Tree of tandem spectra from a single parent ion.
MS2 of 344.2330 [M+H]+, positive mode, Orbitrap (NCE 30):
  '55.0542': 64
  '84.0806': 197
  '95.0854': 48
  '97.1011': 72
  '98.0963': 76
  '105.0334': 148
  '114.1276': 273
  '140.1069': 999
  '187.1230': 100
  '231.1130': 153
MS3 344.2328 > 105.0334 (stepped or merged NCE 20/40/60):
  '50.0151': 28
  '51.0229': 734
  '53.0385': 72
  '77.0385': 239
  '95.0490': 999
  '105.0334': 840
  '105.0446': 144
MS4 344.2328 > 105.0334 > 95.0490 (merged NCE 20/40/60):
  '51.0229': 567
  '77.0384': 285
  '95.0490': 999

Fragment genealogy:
C20H30N3O2+ -(C13H25N3O)-> C7H5O+
What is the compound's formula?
C20H29N3O2
Compound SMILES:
CC(C)C1CCCN1C(=O)NC1CCN(C(=O)c2ccccc2)CC1
